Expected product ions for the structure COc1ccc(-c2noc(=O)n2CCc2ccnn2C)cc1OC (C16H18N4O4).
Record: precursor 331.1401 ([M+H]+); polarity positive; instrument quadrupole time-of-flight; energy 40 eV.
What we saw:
109.077|1000 [C6H9N2+]
271.120|194 [C14H15N4O2+]
134.072|64
191.083|52 [C10H11N2O2+]
82.066|51
81.046|32 [C4H5N2+]
83.062|31 [C4H7N2+]
243.124|25 [C13H15N4O+]
CCS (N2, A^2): 180.9
